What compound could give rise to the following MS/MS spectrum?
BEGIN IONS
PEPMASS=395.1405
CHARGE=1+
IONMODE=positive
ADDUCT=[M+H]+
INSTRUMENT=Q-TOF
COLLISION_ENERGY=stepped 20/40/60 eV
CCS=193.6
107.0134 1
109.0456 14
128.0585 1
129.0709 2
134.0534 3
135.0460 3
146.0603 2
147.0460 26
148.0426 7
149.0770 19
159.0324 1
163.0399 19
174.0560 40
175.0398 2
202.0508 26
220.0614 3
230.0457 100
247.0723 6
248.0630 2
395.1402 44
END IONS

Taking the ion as [M+H]+, the neutral mass is 395.1405 - 1.0073 = 394.1332 Da.
Formula: C22H19FN2O4, +0.9 ppm, RDBE 14 (one of 156 candidates at 10 ppm).
Formulas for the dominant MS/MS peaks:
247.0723 C12H11N2O4+, loss of C10H9F
230.0457 C12H8NO4+, loss of C10H12FN
149.0770 C10H10F+, loss of C12H10N2O4
109.0456 C7H6F+, loss of C15H14N2O4; fluorobenzyl
Product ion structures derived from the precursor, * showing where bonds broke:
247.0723 *NC(=O)c1ncoc1-c1ccc2c(c1)OCCO2
230.0457 *C(=O)c1ncoc1-c1ccc2c(c1)OCCO2
149.0770 *C1CC(c2ccccc2F)C1
109.0456 *C(*)c1ccccc1F
Annotated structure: 5-(2,3-dihydro-1,4-benzodioxin-6-yl)-N-[(1r,3r)-3-(2-fluorophenyl)cyclobutyl]-1,3-oxazole-4-carboxamide (C22H19FN2O4), c1cccc(F)c1C1CC(NC(=O)c2ncoc2-c2ccc3c(c2)OCCO3)C1
